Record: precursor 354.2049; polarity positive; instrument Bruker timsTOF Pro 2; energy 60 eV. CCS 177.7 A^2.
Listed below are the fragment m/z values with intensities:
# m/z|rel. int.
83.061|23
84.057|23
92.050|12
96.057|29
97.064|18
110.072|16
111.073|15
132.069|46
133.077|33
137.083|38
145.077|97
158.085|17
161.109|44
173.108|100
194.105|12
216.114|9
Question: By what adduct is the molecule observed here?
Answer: [M+H]+
Question: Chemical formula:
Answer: C18H23N7O
Question: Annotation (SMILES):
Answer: CCn1c(CCNC(=O)C2Cn3c(C)nnc3CN2)nc2ccccc21
